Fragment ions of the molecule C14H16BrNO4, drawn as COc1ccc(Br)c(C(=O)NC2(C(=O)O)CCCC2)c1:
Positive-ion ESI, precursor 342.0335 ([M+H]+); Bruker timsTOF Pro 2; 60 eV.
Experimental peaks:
* (212.956, 19)
* (184.961, 32)
* (182.956, 3)
* (169.937, 100)
* (156.965, 6)
* (154.950, 50)
* (141.942, 7)
* (78.046, 31)
* (77.039, 8)
Ion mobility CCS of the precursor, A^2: 164.3
